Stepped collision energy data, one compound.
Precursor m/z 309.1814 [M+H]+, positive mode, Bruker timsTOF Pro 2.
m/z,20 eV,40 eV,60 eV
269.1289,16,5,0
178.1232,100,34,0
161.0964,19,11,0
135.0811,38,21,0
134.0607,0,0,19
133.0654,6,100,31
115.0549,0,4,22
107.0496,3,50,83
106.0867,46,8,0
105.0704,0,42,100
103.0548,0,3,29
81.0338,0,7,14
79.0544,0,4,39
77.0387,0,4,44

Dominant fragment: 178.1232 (C11H16NO+) at low energy, 105.0704 (C8H9+) at high energy.
Q: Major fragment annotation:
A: 178.1232 C11H16NO+; 161.0964 C11H13O+; 135.0811 C9H11O+; 133.0654 C9H9O+; 115.0549 C9H7+; 107.0496 C7H7O+; 106.0867 C4H12NO2+; 105.0704 C8H9+
Q: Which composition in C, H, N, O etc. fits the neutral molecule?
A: C16H24N2O4
Q: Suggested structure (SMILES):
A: CCOc1ccc(C2CC2NC(=O)NC(CO)COC)cc1
Q: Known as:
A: 1-[(1R,2S)-2-(4-ethoxyphenyl)cyclopropyl]-3-[(2S)-1-hydroxy-3-methoxypropan-2-yl]urea
